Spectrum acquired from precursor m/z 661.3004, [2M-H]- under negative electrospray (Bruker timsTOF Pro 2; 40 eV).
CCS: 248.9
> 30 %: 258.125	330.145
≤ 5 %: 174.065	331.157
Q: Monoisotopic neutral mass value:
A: 331.1532
Q: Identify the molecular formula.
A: C17H21N3O4
Q: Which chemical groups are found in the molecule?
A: carboxylic acid, amide, benzene ring, imidazole
Q: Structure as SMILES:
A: Cn1cnc2cc(C(=O)N(CCC(=O)O)CC3CCCO3)ccc21
